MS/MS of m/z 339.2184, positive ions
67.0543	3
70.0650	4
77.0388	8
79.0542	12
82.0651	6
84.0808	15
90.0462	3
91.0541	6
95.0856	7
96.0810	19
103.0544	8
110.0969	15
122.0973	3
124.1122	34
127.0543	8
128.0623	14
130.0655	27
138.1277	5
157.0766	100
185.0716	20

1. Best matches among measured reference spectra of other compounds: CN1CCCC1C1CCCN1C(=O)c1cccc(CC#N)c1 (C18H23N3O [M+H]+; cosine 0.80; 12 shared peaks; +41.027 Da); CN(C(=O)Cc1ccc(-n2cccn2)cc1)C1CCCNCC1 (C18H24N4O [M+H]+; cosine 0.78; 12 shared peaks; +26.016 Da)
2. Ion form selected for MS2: [M+H]+
3. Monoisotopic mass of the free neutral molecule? 338.2107
4. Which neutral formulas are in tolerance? C20H26N4O (+1.4 ppm), C17H32F2O2S (+6.0 ppm), C16H32ClFN2O2 (-7.4 ppm), C18H36Cl2O (-9.5 ppm); 26 CHNOPSFCl formulas within 10 ppm
5. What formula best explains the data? C20H26N4O
6. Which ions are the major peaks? 185.0716 C11H9N2O+; 157.0766 C10H9N2+; 130.0655 C9H8N+; 124.1122 C8H14N+; 110.0969 C7H12N+; 96.0810 C6H10N+; 84.0808 C5H10N+; 79.0542 C6H7+
7. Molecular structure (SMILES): CN1CCCC1C1CCCN1C(=O)Cc1ccc(-n2cccn2)cc1
8. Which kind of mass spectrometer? Bruker timsTOF Pro 2
9. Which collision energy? 60 eV
10. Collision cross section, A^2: 183.5
